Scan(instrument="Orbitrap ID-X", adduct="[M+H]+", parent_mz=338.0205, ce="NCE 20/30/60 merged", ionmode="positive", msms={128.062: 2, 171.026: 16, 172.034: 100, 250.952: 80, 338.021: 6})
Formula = C15H16BrNOS
Smiles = c1ccccc1-c1sc(Br)cc1CN1CCOCC1
